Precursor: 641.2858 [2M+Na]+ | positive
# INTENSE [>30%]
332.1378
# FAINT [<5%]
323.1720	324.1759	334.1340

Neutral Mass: 309.1477
Formula: C18H19N3O2
Fragments: 332.1378 C18H19N3NaO2+
Instrument: Bruker timsTOF Pro 2
Collision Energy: 40 eV
Ccs: 250.0
